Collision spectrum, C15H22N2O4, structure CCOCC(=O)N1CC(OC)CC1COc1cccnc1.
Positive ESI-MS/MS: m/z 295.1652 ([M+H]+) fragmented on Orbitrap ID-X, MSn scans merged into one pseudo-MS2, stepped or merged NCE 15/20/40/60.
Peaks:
41.039 (2) (C3H5+)
59.049 (10) (C3H7O+)
67.054 (2) (C5H7+)
82.065 (7) (C5H8N+)
86.060 (3) (C4H8NO+)
94.065 (11) (C6H8N+)
126.091 (2) (C7H12NO+)
140.071 (3) (C7H10NO2+)
200.128 (100) (C10H18NO3+)
